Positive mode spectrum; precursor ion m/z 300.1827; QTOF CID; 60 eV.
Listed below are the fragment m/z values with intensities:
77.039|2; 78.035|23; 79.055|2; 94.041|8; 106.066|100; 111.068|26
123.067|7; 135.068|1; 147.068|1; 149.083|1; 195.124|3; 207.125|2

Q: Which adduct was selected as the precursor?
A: [M+H]+
Q: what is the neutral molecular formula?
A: C16H21N5O
Q: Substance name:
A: N4-(oxan-3-yl)-N2-[2-(pyridin-2-yl)ethyl]pyrimidine-2,4-diamine
Q: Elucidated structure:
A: c1ccc(CCNc2nccc(NC3CCCOC3)n2)nc1
